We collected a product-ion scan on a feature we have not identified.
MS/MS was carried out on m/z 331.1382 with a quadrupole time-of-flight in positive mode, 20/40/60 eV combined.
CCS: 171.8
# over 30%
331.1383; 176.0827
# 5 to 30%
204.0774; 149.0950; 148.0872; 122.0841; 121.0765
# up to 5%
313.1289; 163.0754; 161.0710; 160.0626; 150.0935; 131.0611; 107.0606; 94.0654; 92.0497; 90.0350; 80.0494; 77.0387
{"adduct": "[M+H]+", "formula": "C14H17F3N4O2", "name": "2-{5,7-dimethyl-2-oxo-1H,2H-pyrazolo[1,5-a]pyrimidin-6-yl}-N-methyl-N-(3,3,3-trifluoropropyl)acetamide", "smiles": "Cc1nc2cc(=O)[nH]n2c(C)c1CC(=O)N(C)CCC(F)(F)F"}
